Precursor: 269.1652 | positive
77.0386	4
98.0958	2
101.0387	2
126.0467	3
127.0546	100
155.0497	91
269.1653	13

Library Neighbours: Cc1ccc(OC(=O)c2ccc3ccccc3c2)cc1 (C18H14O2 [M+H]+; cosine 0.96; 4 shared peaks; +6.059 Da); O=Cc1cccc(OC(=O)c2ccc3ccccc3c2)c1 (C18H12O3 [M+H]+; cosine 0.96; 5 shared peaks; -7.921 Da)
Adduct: [M+H]+
Candidate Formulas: C9H22ClFN6 (+0.3 ppm), C17H20N2O (+1.3 ppm), C7H18F2N8O (+2.8 ppm), C14H21FN2O2 (-2.9 ppm), C13H26ClFO2 (-9.7 ppm); 14 CHNOPSFCl formulas within 10 ppm
Formula: C17H20N2O
Diagnostic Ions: 77.0386 = phenyl
Groups: amide; primary amine; benzene ring; piperidine
Smiles: NCC1CCN(C(=O)c2ccc3ccccc3c2)CC1
Instrument: Bruker timsTOF Pro 2
Collision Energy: stepped 20/40/60 eV
Ccs: 164.9
